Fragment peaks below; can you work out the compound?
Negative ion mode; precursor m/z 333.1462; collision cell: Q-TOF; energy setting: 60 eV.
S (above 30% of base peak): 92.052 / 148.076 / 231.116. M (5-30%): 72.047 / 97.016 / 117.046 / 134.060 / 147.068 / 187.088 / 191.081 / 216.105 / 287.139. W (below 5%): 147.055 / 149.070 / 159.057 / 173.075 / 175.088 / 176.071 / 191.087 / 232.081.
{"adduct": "[M+HCOO]-", "formula": "C16H20N2O3", "smiles": "CCC(=O)Nc1cccc(C(=O)NC2CC3CCC2O3)c1"}
